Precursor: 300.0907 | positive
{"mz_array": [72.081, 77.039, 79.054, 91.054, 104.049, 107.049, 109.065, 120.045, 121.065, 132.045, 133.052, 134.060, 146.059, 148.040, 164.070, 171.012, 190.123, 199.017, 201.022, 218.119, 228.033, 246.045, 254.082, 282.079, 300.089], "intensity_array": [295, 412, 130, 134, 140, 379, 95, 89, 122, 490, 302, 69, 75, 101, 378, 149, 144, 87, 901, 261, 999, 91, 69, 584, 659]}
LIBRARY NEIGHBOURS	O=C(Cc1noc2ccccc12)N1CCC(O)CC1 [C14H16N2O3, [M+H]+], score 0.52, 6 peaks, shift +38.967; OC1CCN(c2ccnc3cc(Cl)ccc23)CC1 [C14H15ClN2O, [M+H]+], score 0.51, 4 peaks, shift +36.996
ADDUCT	[M+H]+
NEUTRAL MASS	299.0827
FORMULA	C13H17NO5S
PRECURSOR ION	C13H18NO5S+
FRAGMENTS	282.079 C13H16NO4S+, 228.033 C9H10NO4S+, 201.022 C8H9O4S+, 107.049 C7H7O+, 77.039 C6H5+
NEUTRAL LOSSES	H2O (water) to 282.079
DIAGNOSTIC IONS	91.054 = benzyl/tropylium; 77.039 = phenyl
RDBE	6
NAME	2-{5-[(but-3-en-2-yl)sulfamoyl]-2-methoxyphenyl}acetic acid
SMILES	C=CC(C)NS(=O)(=O)c1ccc(OC)c(CC(=O)O)c1
INSTRUMENT	Bruker timsTOF Pro 2
COLLISION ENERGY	20/40/60 eV combined
CCS	171.6
